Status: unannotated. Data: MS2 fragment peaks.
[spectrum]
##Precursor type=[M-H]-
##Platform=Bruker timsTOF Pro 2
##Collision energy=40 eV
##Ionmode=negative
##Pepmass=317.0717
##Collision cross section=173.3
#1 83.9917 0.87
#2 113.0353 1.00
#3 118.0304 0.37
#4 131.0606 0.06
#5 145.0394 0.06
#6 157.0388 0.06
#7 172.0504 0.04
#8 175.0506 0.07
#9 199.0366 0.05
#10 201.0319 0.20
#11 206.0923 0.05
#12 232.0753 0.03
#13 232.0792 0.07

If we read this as [M-H]-, the neutral should be 317.0717 + 1.0073 = 318.0790 Da.
Within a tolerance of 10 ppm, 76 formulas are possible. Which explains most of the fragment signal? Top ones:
C14H14N4O3S +1.0 ppm, 100%
C11H15FN4O4S -2.6 ppm, 98%
C12H19N2O4PS -4.2 ppm, 100%
C11H12F2N4O5 +4.4 ppm, 98%
C13H19ClN2O3S -4.8 ppm, 100%
Coverage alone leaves C14H14N4O3S and C12H19N2O4PS tied. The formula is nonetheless C14H14N4O3S (+1.0 ppm, RDBE 10).
Working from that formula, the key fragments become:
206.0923 C10H12N3O2-, loss of C4HNOS
175.0506 C9H7N2O2-, loss of C5H6N2OS
172.0504 C9H6N3O-, loss of C5H7NO2S
131.0606 C8H7N2-, loss of C6H6N2O3S
118.0304 C7H4NO-, loss of C7H9N3O2S
113.0353 C4H5N2O2-, loss of C10H8N2OS
83.9917 C3H2NS-, loss of C11H11N3O3
This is N-(3-{[(methylcarbamoyl)methyl]carbamoyl}phenyl)-1,3-thiazole-4-carboxamide (C14H14N4O3S): CNC(=O)CNC(=O)c1cccc(NC(=O)c2cscn2)c1
